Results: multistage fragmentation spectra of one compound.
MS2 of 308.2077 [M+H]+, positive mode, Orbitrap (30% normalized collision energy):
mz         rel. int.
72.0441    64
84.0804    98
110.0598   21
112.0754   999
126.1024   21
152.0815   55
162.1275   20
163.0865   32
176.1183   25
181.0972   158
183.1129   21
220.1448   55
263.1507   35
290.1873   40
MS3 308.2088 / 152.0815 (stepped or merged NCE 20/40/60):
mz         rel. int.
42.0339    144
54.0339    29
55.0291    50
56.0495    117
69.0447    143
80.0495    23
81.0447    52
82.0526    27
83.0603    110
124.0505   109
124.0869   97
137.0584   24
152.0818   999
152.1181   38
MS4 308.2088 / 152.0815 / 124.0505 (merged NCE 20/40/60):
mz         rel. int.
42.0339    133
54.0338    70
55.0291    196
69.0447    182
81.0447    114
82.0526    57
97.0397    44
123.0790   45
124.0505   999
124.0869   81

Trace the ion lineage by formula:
C15H26N5O2+, minus C8H16N2O gives C7H10N3O+, minus C2H4 gives C5H6N3O+
{"formula": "C15H25N5O2", "smiles": "CCc1nn(C)cc1NC(=O)C1CCN(C(=O)N(C)C)CC1", "name": "N4-(3-ethyl-1-methyl-1H-pyrazol-4-yl)-N1,N1-dimethylpiperidine-1,4-dicarboxamide"}
